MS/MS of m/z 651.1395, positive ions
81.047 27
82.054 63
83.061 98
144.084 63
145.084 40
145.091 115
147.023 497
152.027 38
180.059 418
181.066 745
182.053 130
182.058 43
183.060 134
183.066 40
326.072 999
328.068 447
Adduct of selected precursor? [2M+H]+. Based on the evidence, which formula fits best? C14H16ClN3O2S. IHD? 8. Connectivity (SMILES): O=S(=O)(c1cnn(C)c1)N1CCCCc2cc(Cl)ccc21. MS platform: Bruker timsTOF Pro 2. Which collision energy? 60 eV. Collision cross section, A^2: 245.2.
